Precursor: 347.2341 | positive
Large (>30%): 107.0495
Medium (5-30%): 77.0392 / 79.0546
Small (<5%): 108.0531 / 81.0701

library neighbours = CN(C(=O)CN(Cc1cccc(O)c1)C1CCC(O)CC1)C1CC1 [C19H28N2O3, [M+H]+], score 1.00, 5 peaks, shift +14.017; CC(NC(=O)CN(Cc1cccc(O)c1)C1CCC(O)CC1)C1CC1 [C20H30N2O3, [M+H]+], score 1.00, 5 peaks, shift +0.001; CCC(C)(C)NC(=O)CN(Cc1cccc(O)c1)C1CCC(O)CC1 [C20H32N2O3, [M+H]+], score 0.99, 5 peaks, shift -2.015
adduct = [M+H]+
neutral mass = 346.2256
candidate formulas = C20H30N2O3 (+3.4 ppm), C20H30F4 (-4.4 ppm), C17H34N2O3S (-6.3 ppm), C15H28F2N6O (-7.1 ppm), C17H31F5O (-7.7 ppm); 19 CHNOPSFCl formulas within 10 ppm
formula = C20H30N2O3
precursor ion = C20H31N2O3+
diagnostic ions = 77.0392 = phenyl
smiles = CN(CC1CC1)C(=O)CN(Cc1cccc(O)c1)C1CCC(O)CC1
instrument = Bruker timsTOF Pro 2
collision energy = 60 eV
ccs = 188.7
